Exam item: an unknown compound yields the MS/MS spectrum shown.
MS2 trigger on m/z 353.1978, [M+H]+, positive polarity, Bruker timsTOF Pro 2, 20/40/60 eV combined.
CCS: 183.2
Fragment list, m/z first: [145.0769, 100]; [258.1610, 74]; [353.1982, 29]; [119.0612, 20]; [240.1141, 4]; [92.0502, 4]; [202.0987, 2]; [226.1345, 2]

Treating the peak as [M+H]+ leaves a neutral of 353.1978 - 1.0073 = 352.1905 Da.
Formula: C20H24N4O2, +1.7 ppm, RDBE 11 (one of 42 candidates at 10 ppm).
Working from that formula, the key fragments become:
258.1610 C15H20N3O+, loss of C5H5NO
240.1141 C14H14N3O+, loss of C6H11NO
145.0769 C9H9N2+, loss of C11H16N2O2
119.0612 C7H7N2+, loss of C13H18N2O2
92.0502 C6H6N+, loss of C14H19N3O2
Here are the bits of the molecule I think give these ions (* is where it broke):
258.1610 *CC1CC(OC)CN1Cc1cn2cc(C)ccc2n1
145.0769 *Cc1cn2cc(C)ccc2n1
119.0612 *c1ccc2nc(*)cn2c1
Confirmed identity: 3-{[(2S,4R)-4-methoxy-1-({6-methylimidazo[1,2-a]pyridin-2-yl}methyl)pyrrolidin-2-yl]methoxy}pyridine, C20H24N4O2, COC1CC(COc2cccnc2)N(Cc2cn3cc(C)ccc3n2)C1
